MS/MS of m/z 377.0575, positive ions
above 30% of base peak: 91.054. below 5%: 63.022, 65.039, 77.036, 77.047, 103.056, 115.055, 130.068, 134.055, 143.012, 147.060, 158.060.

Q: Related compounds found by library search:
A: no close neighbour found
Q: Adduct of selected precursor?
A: [M+H]+
Q: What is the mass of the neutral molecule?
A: 376.0494
Q: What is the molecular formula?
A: C17H14Cl2N4O2
Q: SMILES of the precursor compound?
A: COc1cc(Cl)c(Cl)cc1NC(=O)c1cn(Cc2ccccc2)nn1
Q: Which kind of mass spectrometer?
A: Bruker timsTOF Pro 2
Q: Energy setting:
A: 60 eV
Q: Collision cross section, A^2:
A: 187.4
